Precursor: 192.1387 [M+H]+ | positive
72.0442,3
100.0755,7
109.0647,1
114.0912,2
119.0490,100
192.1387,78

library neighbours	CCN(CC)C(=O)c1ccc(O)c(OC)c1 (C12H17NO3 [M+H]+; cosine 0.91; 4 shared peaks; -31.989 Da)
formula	C12H17NO
precursor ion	C12H18NO+
fragments	119.0490 C8H7O+, 100.0755 C5H10NO+
smiles	CCN(CC)C(=O)c1cccc(C)c1
name	Diethyltoluamide
instrument	Orbitrap ID-X
collision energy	20% (normalized)
